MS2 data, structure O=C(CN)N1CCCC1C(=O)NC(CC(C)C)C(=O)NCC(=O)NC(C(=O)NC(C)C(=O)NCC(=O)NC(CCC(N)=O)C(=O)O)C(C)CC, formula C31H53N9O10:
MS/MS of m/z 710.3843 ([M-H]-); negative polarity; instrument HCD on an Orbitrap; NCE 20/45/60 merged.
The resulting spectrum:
127.0510:22 140.0826:29 145.0617:30 211.1195:22 226.1555:23 229.1300:21 283.1767:26 710.3816:100
